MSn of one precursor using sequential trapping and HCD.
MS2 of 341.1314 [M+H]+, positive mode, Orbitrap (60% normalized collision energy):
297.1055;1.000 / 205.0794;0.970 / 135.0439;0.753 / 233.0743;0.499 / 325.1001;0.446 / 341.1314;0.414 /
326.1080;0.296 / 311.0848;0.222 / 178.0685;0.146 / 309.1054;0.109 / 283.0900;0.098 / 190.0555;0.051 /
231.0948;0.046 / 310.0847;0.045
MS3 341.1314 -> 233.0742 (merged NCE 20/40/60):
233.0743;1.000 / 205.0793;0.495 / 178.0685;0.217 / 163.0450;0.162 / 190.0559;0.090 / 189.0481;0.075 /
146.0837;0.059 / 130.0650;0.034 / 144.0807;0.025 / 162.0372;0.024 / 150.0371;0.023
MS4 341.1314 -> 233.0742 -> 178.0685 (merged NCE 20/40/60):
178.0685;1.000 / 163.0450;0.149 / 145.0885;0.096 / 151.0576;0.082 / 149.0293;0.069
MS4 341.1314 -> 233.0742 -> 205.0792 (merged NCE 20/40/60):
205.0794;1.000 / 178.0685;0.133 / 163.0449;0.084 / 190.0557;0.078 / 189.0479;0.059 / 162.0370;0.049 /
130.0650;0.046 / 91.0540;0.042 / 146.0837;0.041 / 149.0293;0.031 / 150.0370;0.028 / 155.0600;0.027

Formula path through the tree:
C19H21N2O2S+ -(C7H8O)-> C12H13N2OS+ -(C2HNO)-> C10H12NS+
C19H21N2O2S+ -(C7H8O)-> C12H13N2OS+ -(CO)-> C11H13N2S+
1. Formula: C19H20N2O2S
2. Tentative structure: c1cc(OC)ccc1C(=O)c1sc2nc(C)c(CC)c(C)c2c1N
3. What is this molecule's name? (3-amino-5-ethyl-4,6-dimethylthieno[2,3-b]pyridin-2-yl)(4-methoxyphenyl)methanone
